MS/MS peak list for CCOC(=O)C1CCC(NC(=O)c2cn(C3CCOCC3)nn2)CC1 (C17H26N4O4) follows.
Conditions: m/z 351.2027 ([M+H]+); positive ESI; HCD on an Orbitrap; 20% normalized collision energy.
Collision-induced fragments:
<pre>
  67.0542/12 = C5H7+
  81.0698/42 = C6H9+
  85.0395/8
  85.0647/29 = C5H9O+
  102.0913/14
  109.0648/16 = C7H9O+
  126.0913/30 = C7H12NO+
  152.0706/19 = C8H10NO2+
  154.1227/8 = C9H16NO+
  155.1066/45 = C9H15O2+
  166.0863/16 = C9H12NO2+
  169.0974/8
  172.1334/92 = C9H18NO2+
  193.0974/11
  197.1034/100 = C8H13N4O2+
  198.0875/11
  277.1551/28
  295.2023/10
  305.1613/97 = C15H21N4O3+
  351.2027/74 = C17H27N4O4+
</pre>
